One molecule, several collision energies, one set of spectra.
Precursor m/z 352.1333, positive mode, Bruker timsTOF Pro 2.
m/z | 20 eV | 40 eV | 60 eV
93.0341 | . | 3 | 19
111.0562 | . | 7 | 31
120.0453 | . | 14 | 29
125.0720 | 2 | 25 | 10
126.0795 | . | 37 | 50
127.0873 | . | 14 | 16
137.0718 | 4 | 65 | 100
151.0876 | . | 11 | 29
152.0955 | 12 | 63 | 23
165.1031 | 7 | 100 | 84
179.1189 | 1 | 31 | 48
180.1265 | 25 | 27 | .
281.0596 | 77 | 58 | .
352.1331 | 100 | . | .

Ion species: [M+H]+. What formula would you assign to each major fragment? 281.0596 C12H13N2O4S+, 127.0873 C6H11N2O+, 126.0795 C6H10N2O+, 125.0720 C6H9N2O+, 111.0562 C5H7N2O+, 93.0341 C6H5O+. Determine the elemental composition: C16H21N3O4S. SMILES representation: CC(C)c1nnc(COc2ccccc2S(=O)(=O)NCC2CC2)o1.
